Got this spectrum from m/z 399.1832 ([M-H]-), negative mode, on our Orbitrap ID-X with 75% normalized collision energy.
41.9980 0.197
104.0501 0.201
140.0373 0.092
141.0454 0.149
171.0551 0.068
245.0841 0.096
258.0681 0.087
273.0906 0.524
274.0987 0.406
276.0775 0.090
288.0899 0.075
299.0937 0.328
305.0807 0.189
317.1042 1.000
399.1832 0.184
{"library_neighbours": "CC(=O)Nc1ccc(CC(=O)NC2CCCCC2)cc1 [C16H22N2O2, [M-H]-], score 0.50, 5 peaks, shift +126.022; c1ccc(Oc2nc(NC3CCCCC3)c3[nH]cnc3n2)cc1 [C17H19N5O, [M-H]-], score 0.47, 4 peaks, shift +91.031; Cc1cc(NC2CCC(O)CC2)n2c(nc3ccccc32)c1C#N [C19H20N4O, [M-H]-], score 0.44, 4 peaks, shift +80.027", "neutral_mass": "400.1899", "formula": "C24H24N4O2", "rdbe": "15", "smiles": "Cc1ccc(-n2[nH]c3c(cnc4ccc(C(=O)NC5CCCCC5)cc43)c2=O)cc1"}
